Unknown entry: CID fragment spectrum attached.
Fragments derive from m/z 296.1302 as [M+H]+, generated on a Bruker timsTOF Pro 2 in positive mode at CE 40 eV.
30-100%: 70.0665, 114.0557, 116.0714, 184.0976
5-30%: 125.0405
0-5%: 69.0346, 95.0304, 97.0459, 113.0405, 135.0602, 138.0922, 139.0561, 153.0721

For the [M+H]+ case the neutral comes to 296.1302 - 1.0073 = 295.1229 Da.
Mass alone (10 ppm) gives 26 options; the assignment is C15H18FNO4, error +3.2 ppm, RDBE 7.
Taking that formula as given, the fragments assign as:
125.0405 C7H6FO+, loss of C8H13NO3
116.0714 C5H10NO2+, loss of C10H9FO2
114.0557 C5H8NO2+, loss of C10H11FO2
70.0665 C4H8N+, loss of C11H11FO4; pyrrolinium (proline/pyrrolidine immonium)
69.0346 C4H5O+, loss of C11H14FNO3
Possible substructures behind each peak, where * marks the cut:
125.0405 *COc1cccc(F)c1
116.0714 *N1CCCC1C(=O)O
114.0557 *N1CCCC1C(=O)O
70.0665 *C1CCCN1*
Result: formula C15H18FNO4, SMILES O=C(O)C1CCCN1C(=O)CCCOc1cccc(F)c1
